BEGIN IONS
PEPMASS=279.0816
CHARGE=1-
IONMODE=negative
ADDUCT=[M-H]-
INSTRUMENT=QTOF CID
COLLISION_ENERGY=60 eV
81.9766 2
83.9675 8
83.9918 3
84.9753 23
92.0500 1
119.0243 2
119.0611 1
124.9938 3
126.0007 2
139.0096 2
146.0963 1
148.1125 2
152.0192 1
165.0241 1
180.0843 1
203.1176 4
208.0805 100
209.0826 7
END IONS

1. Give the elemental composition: C13H16N2O3S
2. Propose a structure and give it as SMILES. O=C(O)C1CC2CCCCC2N1C(=O)c1cscn1
